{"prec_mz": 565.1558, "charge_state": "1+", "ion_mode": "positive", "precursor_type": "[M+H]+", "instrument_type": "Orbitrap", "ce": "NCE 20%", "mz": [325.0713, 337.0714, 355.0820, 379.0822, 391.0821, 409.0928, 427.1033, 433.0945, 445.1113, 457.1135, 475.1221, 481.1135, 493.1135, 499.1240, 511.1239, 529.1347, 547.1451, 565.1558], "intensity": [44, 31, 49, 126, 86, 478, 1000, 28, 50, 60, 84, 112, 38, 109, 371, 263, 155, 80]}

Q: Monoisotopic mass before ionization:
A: 564.1479
Q: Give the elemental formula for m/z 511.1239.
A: C26H23O11+
Q: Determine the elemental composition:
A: C26H28O14
Q: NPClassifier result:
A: Shikimates and Phenylpropanoids; Flavonoids
Q: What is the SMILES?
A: O=c1cc(-c2ccc(O)cc2)oc2c(C3OCC(O)C(O)C3O)c(O)c(C3OC(CO)C(O)C(O)C3O)c(O)c12
Q: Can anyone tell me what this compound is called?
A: Schaftoside
